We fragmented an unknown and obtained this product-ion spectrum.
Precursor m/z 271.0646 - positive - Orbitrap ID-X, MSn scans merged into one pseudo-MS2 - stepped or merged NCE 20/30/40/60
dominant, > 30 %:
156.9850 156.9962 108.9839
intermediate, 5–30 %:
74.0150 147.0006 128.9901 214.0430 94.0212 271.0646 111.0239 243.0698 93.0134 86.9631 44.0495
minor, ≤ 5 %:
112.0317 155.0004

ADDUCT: [M+H]+
PRECURSOR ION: C12H13ClFN2O2+
FRAGMENTS: 214.0430 C10H10ClFNO+, 156.9850 C7H3ClFO+, 128.9901 C6H3ClF+, 108.9839 C6H2Cl+, 74.0150 C6H2+
FORMULA: C12H12ClFN2O2
RDBE: 7
SMILES: O=C1CN(C(=O)c2cccc(F)c2Cl)CCCN1
